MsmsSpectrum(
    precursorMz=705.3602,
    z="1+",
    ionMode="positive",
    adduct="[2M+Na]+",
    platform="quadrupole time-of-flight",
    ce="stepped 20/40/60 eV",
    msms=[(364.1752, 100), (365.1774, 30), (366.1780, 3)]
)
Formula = C18H23N5O2
